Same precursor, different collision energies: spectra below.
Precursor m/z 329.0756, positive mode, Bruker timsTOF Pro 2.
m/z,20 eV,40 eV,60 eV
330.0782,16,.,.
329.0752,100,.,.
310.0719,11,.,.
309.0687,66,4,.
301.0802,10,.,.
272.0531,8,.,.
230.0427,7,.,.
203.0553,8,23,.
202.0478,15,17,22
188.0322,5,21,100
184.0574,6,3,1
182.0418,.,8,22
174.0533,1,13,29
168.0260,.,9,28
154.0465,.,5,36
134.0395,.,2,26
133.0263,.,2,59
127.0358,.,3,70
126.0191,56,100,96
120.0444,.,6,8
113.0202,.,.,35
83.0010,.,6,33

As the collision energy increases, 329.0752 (C14H12F3N2O4+) gives way to 188.0322 (C8H5F3NO+) as the dominant ion.
- By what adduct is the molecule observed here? [M+H]+
- Label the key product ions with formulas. 309.0687 C14H11F2N2O4+, 203.0553 C9H8F3NO+, 202.0478 C9H7F3NO+, 188.0322 C8H5F3NO+, 174.0533 C8H7F3N+, 168.0260 C8H4F2NO+, 154.0465 C8H6F2N+, 133.0263 C6H4F3+
- Provide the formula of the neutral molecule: C14H11F3N2O4
- Identify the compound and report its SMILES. COc1cc(C(=O)N2CCOc3c2cccc3C(F)(F)F)on1
